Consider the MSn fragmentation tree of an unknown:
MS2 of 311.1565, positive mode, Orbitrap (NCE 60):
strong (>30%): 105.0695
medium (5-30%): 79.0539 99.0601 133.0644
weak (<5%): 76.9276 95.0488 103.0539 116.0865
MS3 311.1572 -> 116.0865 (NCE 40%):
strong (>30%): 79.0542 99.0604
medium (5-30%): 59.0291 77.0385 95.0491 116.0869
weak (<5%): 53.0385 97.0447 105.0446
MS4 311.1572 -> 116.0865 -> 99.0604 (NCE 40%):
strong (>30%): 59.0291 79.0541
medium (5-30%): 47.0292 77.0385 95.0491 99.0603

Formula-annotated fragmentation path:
C16H21F2N2O2+ -(C10H10FNO2)-> C6H11FN+ -(H3N)-> C6H8F+
State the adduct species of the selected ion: [M+H]+
What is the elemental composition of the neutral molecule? C16H20F2N2O2
Enter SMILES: O=C(NCc1ccc2c(c1)COC2)NC1CCC(F)(F)CC1
